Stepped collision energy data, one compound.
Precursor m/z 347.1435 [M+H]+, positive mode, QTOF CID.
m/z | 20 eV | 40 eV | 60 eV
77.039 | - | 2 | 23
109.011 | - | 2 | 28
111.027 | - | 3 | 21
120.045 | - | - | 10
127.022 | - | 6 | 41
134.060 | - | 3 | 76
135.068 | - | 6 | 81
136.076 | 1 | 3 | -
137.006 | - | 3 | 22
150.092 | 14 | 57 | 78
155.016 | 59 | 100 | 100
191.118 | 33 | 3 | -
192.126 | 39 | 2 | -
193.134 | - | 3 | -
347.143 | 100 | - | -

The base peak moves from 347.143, C18H23N2O3S+, at the lowest energy to 155.016, C7H7O2S+, at the highest.
{"fragments": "192.126 C11H16N2O+; 191.118 C11H15N2O+; 155.016 C7H7O2S+; 150.092 C9H12NO+; 137.006 C7H5OS+; 135.068 C8H9NO+; 134.060 C8H8NO+; 127.022 C6H7OS+", "formula": "C18H22N2O3S", "name": "4-{[4-(2-methoxyphenyl)piperazin-1-yl]methyl}-5-methylthiophene-2-carboxylic acid", "smiles": "COc1ccccc1N1CCN(Cc2cc(C(=O)O)sc2C)CC1"}
